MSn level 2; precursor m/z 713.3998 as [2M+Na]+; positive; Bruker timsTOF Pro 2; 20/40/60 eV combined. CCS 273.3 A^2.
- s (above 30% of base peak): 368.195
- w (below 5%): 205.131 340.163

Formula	C19H27N3O3
Precursor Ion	C38H54N6NaO6+
Fragments	368.195 C19H27N3NaO3+, 340.163 C17H23N3NaO3+
Smiles	CCOc1nc(C)ccc1C(=O)NC1CCC(C(=O)N2CCCC2)C1
